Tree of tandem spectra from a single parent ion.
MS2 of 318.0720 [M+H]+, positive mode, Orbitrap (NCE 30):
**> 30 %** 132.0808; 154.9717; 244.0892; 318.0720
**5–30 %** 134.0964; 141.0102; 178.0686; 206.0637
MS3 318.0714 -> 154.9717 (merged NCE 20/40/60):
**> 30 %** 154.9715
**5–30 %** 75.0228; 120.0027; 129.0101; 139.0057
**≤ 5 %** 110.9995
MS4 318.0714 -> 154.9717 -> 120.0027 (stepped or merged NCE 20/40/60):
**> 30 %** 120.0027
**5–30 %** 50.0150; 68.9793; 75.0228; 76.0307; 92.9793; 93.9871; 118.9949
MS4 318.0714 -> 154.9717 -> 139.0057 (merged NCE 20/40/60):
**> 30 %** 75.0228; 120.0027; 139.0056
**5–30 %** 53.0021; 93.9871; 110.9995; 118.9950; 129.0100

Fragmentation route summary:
C17H17ClNOS+ -(C10H13NO)-> C7H4ClS+ -(Cl)-> C7H4S+
{"formula": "C17H16ClNOS", "smiles": "c1c(C)cc(C)cc1N1C(=O)CSC1c1ccccc1Cl"}
